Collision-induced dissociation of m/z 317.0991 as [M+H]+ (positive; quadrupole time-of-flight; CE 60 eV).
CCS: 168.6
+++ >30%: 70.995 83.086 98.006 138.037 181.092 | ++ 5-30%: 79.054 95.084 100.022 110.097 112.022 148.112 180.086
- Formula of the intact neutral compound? C13H20N2O3S2
- Peak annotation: 181.092 C10H15NS+, 98.006 C4H4NS+, 83.086 C6H11+
- SMILES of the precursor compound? CC(C(N)=O)S(=O)(=O)Cc1csc(C2CCCCC2)n1
- Which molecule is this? 2-[(2-cyclohexyl-1,3-thiazol-4-yl)methanesulfonyl]propanamide
